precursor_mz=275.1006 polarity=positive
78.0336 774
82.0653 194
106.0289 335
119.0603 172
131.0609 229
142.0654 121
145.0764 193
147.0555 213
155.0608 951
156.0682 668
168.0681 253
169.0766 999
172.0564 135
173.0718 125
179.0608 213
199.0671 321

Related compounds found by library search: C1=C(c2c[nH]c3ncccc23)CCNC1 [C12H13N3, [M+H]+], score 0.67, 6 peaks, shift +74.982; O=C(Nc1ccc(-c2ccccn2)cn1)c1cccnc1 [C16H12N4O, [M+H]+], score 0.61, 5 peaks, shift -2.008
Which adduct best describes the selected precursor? [M+H]+
State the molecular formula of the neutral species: C12H13F3N2O2
In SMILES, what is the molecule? O=C(O)c1cccnc1N1CCC(CC(F)(F)F)C1
What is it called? 2-[3-(2,2,2-trifluoroethyl)pyrrolidin-1-yl]pyridine-3-carboxylic acid
Which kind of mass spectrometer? Bruker timsTOF Pro 2
CE: 60 eV
CCS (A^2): 155.9
